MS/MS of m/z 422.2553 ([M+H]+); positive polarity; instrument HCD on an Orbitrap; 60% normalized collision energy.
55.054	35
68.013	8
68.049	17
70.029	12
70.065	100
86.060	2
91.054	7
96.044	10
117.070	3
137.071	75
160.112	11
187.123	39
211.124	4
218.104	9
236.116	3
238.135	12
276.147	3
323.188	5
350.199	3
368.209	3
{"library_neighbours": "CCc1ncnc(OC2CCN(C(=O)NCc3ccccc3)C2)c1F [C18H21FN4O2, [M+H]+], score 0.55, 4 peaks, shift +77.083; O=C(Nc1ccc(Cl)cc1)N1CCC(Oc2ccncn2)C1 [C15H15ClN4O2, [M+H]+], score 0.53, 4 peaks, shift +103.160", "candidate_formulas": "C24H31N5O2 (+0.6 ppm), C21H40FNO2S2 (-1.0 ppm), C20H36FNO7 (+1.1 ppm), C21H35ClF3N3 (+2.0 ppm); 26 CHNOPSFCl formulas within 5 ppm", "formula": "C24H31N5O2", "fragments": "238.135 C15H16N3+, 70.065 C4H8N+, 70.029 C3H4NO+, 68.049 C4H6N+, 55.054 C4H7+", "diagnostic_ions": "91.054 = benzyl/tropylium, 70.065 = pyrrolinium (proline/pyrrolidine immonium)", "smiles": "O=C(NCC1CC1)c1cc(N2CCC(O)C2)nc(N2CCCC(c3ccccc3)C2)n1"}
